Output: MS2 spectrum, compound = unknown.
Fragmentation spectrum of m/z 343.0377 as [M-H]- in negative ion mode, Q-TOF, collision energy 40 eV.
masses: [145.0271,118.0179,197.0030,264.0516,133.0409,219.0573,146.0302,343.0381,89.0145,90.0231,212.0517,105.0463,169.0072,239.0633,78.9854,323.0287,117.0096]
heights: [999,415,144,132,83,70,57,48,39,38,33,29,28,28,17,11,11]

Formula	C14H11F3N2O3S
Smiles	CS(=O)(=O)c1ccc(NC(=O)c2ccccc2C(F)(F)F)cn1
